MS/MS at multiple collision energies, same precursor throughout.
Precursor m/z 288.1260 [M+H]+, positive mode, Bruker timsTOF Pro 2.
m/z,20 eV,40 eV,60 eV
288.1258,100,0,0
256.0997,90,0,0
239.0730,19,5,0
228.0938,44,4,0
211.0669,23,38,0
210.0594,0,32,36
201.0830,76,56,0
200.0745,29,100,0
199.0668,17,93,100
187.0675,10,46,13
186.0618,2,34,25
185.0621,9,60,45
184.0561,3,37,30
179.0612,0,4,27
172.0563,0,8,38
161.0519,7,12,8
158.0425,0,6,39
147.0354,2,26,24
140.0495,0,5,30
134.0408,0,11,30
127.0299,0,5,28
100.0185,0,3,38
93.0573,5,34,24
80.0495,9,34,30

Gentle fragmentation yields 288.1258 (C14H15FN5O+) as the main ion, while stronger fragmentation makes 199.0668 (C12H8FN2+) the main ion.
Top-ranked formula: C14H14FN5O. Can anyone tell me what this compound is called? 2-fluoro-6-[(3S,4S)-3-methoxy-4-(1H-1,2,3-triazol-4-yl)pyrrolidin-1-yl]benzonitrile. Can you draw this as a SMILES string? COC1CN(c2cccc(F)c2C#N)CC1c1c[nH]nn1.
